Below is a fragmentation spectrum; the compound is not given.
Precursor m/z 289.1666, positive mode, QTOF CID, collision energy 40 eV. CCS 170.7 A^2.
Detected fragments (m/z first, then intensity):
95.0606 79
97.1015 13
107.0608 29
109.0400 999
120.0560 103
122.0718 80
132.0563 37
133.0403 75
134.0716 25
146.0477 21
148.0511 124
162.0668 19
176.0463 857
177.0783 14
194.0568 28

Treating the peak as [M+H]+ leaves a neutral of 289.1666 - 1.0073 = 288.1593 Da.
Formula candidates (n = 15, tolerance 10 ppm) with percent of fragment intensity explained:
C12H21FN4O3 -1.5 ppm, 48%
C15H20N4O2 +2.4 ppm, 99%
C13H25N2O3P -3.3 ppm, 45%
C8H17FN10O +7.8 ppm, 54%
C12H24N4O2S -9.3 ppm, 48%
m/z 176.0463 unexplained by C8H17FN10O; explained by C15H20N4O2 as C8H6N3O2+.
Given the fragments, C15H20N4O2 is the most plausible formula (+2.4 ppm; RDBE 8).
Sub-formulas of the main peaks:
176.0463 C8H6N3O2+, loss of C7H15N
148.0511 C7H6N3O+, loss of C8H15NO
133.0403 C7H5N2O+, loss of C8H16N2O
122.0718 C6H8N3+, loss of C9H13NO2
120.0560 C6H6N3+, loss of C9H15NO2
109.0400 C5H5N2O+, loss of C10H16N2O
95.0606 C5H7N2+, loss of C10H14N2O2
Explained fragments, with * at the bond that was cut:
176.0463 *C(=O)c1cc(-c2ccn(C)n2)on1
148.0511 *c1cc(-c2ccn(C)n2)on1
Annotation: CC(C)C1CC1CNC(=O)c1cc(-c2ccn(C)n2)on1, C15H20N4O2
